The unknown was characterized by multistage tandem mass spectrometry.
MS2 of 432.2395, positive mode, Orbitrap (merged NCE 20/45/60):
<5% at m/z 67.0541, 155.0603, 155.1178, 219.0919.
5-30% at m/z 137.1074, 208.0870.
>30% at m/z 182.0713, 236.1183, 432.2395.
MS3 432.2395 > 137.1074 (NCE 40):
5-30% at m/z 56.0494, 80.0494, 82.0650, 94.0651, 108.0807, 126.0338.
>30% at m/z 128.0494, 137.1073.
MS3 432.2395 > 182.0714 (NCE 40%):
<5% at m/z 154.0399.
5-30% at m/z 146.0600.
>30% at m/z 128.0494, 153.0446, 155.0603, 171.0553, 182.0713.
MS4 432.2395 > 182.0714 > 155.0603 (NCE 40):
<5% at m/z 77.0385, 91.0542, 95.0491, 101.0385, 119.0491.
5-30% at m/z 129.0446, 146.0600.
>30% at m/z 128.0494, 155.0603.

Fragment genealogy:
C25H30N5O2+ -(C17H17N3O2)-> C8H13N2+
C25H30N5O2+ -(C14H22N2O2)-> C11H8N3+ -(CHN)-> C10H7N2+
- Which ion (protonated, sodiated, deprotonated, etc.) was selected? [M+H]+
- Empirical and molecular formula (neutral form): C25H29N5O2
- Structure, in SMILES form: CC(=O)N1CCN(CC#CCOC2CCN(c3nc4ccccc4cc3C#N)CC2)CC1
